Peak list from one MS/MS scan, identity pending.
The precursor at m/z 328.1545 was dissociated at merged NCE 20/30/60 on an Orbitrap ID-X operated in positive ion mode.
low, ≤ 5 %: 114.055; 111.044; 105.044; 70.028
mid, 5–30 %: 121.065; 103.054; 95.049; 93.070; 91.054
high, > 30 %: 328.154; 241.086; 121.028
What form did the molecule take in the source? [M+H]+. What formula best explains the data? C19H21NO4. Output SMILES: O=C(c1ccc(OCCOc2ccccc2)cc1)N1CCOCC1.
